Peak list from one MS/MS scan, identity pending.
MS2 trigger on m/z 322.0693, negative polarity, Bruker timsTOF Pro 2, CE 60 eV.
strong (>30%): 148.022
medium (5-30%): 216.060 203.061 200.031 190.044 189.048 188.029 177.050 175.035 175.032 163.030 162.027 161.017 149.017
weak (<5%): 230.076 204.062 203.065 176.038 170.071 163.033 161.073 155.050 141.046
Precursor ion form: [M-H]-
What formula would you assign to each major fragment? 216.060 C11H10N3S-; 190.044 C9H8N3S-; 189.048 C10H9N2S-; 188.029 C9H6N3S-; 149.017 C7H5N2S-
Product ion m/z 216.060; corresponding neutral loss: C3H6O2S
Determine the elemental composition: C14H17N3O2S2
What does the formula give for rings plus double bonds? 8
Translate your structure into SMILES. CSCCC(Nc1ncnc2sc3c(c12)CCC3)C(=O)O
